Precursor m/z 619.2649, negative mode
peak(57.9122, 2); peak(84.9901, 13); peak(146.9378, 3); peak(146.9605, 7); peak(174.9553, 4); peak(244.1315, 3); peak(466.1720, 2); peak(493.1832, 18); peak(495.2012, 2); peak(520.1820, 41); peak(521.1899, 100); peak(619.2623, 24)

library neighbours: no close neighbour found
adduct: [M-H]-
formula: C33H35F3N6O3
precursor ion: C33H34F3N6O3-
fragments: 84.9901 CF3O-
smiles: CC(C)CCNC(=O)c1ccc2c(c1)nc(Nc1n[nH]c3ccc(-c4ccccc4OC(F)(F)F)cc13)n2C1CCC(O)CC1
name: IRAK inhibitor 4
instrument: Orbitrap ID-X
collision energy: 45% (normalized)
